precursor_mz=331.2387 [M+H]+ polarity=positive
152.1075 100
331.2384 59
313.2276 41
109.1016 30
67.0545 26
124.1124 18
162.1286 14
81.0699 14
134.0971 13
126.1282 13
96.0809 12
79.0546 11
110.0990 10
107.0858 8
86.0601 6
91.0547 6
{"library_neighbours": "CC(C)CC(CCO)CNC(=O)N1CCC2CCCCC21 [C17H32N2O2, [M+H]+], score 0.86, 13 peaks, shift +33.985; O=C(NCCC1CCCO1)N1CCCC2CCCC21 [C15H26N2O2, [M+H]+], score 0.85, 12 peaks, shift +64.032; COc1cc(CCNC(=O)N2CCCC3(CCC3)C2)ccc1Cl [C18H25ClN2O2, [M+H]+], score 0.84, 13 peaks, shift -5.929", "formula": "C20H30N2O2", "fragments": "313.2276 C20H29N2O+, 162.1286 C11H16N+, 152.1075 C9H14NO+, 134.0971 C9H12N+, 124.1124 C8H14N+, 109.1016 C8H13+, 81.0699 C6H9+, 67.0545 C5H7+", "smiles": "CC(O)CC(CNC(=O)N1CCCC1C1CCC1)c1ccccc1", "instrument": "Bruker timsTOF Pro 2", "collision_energy": "stepped 20/40/60 eV", "ccs": "180.5"}
